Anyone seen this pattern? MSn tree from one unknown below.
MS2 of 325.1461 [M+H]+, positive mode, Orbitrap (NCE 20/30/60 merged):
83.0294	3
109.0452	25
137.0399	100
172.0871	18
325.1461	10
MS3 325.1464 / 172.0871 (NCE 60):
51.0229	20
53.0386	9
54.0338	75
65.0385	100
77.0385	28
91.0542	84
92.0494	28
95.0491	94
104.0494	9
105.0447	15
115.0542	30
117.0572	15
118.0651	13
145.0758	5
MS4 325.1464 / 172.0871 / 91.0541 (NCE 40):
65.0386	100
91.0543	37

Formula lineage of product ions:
C18H18FN4O+, minus C8H8FNO gives C10H10N3+, minus C3H3N3 gives C7H7+
formula	C18H17FN4O
smiles	Cc1cccc(C(=O)NCCc2cnn(-c3ccccc3)n2)c1F
